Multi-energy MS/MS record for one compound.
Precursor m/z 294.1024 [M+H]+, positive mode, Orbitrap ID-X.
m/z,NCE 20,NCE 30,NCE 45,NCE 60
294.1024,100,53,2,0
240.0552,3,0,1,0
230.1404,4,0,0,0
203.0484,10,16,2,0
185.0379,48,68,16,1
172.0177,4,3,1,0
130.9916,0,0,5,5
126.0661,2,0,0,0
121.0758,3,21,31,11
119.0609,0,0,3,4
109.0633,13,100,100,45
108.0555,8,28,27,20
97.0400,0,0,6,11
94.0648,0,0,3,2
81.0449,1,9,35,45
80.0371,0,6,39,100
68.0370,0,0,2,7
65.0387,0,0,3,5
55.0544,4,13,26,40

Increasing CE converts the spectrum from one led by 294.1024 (C12H16N5O2S+) to one led by 80.0371 (C4H4N2+).
FRAGMENTS	185.0379 C7H9N2O2S+, 121.0758 C7H9N2+, 109.0633 C5H7N3+, 108.0555 C5H6N3+, 81.0449 C4H5N2+, 80.0371 C4H4N2+, 55.0544 C4H7+
FORMULA	C12H15N5O2S
SMILES	c1c(S(=O)(=O)N(C)c2cnccn2)cnn1C1CCC1
